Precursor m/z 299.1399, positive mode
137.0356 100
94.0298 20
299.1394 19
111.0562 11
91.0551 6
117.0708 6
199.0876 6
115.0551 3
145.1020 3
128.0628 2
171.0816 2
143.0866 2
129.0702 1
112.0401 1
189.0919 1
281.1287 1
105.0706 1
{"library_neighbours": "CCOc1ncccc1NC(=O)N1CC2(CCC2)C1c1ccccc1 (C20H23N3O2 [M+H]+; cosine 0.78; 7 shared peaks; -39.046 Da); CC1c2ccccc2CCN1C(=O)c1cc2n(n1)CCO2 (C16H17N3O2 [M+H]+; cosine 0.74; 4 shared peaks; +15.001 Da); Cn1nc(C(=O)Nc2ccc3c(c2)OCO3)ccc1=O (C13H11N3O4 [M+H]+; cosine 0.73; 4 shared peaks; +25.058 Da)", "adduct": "[M+H]+", "neutral_mass": "298.1317", "formula": "C17H18N2O3", "fragments": "137.0356 C6H5N2O2+, 117.0708 C9H9+, 111.0562 C5H7N2O+, 94.0298 C5H4NO+, 91.0551 C7H7+", "groups": "amide; benzene ring; pyridine", "smiles": "O=C(Nc1ncccc1O)C1CCCOC1c1ccccc1", "name": "N-(3-hydroxypyridin-2-yl)-2-phenyloxane-3-carboxamide", "instrument": "Bruker timsTOF Pro 2", "collision_energy": "20/40/60 eV combined", "ccs": "166.1"}
